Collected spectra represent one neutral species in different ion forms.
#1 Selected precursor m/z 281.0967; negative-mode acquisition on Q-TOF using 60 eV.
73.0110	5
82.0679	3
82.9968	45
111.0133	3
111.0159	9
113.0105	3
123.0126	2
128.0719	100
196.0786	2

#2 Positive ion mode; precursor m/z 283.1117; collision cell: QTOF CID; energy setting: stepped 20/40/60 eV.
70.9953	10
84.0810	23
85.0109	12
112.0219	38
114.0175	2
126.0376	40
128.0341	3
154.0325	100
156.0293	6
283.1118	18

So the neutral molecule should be 282.1040 from 281.0967 as [M-H]-, 282.1044 from 283.1117 as [M+H]+.
FORMULA	C13H18N2O3S
FRAGMENTS	from the [M+H]+ precursor, 154.0325 C7H8NOS+, 126.0376 C6H8NS+, 112.0219 C5H6NS+, 84.0810 C5H10N+
SMILES	Cc1nc(CCC(=O)N2CCCC2(C)C(=O)O)cs1
NAME	2-methyl-1-[3-(2-methyl-1,3-thiazol-4-yl)propanoyl]pyrrolidine-2-carboxylic acid
